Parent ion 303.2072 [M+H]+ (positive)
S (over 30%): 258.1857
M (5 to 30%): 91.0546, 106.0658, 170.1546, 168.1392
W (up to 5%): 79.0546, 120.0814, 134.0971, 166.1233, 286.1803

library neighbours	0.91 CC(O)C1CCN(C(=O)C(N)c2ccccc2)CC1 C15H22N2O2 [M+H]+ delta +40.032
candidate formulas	C18H26N2O2 (+1.6 ppm), C16H31O3P (-3.8 ppm), C17H31ClO2 (-4.4 ppm), C15H30N2O2S (-9.5 ppm), C16H25F3N2 (+9.7 ppm); 11 CHNOPSFCl formulas within 10 ppm
formula	C18H26N2O2
precursor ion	C18H27N2O2+
diagnostic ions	91.0546 = benzyl/tropylium
groups	amide; primary amine; benzene ring; piperidine
smiles	c1(C(N)C(=O)N2CCC(C3CCOCC3)CC2)ccccc1
name	2-amino-1-[4-(oxan-4-yl)piperidin-1-yl]-2-phenylethan-1-one
instrument	Bruker timsTOF Pro 2
collision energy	40 eV
ccs	176.4
